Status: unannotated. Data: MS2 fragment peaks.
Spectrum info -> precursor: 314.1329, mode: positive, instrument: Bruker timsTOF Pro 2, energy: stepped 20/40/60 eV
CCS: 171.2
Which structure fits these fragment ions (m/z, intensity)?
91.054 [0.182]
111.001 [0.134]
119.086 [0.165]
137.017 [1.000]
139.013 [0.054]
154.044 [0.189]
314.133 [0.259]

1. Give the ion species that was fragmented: [M+H]+
2. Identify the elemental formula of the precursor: C17H20N3OS+
3. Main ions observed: 154.044 C6H8N3S+; 137.017 C6H5N2S+; 119.086 C9H11+
4. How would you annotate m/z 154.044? C6H8N3S+
5. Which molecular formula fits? C17H19N3OS
6. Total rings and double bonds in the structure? 10
7. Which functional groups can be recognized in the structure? amide; benzene ring; imidazole; thiazole
8. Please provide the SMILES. c1ccc(C(C)(C)CC(=O)NCc2cn3ccsc3n2)cc1
9. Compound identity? N-({imidazo[2,1-b][1,3]thiazol-6-yl}methyl)-3-methyl-3-phenylbutanamide
